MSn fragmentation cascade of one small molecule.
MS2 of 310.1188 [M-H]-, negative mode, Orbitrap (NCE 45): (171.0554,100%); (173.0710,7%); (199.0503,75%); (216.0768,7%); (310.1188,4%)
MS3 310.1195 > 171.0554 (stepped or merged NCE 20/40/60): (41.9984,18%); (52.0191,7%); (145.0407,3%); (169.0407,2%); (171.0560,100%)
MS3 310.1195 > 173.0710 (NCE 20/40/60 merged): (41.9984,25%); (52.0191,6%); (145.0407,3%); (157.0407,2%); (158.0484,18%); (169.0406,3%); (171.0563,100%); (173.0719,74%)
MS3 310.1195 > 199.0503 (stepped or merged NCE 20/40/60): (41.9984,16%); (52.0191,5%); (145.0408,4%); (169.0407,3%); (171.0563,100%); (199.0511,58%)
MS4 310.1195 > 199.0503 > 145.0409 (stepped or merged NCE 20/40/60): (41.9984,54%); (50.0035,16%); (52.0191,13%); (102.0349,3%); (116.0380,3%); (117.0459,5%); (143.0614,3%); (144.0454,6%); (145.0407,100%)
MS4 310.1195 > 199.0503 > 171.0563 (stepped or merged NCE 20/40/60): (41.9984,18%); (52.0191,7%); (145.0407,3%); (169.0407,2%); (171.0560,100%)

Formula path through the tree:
C17H16N3O3- -(C7H9NO2)-> C10H7N2O-
C17H16N3O3- -(C7H7NO2)-> C10H9N2O-
C17H16N3O3- -(C6H9NO)-> C11H7N2O2- -(C3H2O)-> C8H5N2O-
C17H16N3O3- -(C6H9NO)-> C11H7N2O2- -(CO)-> C10H7N2O-
Formula	C17H17N3O3
Smiles	O=C(CCc1nc(=O)c2ccccc2[nH]1)NCCc1ccco1
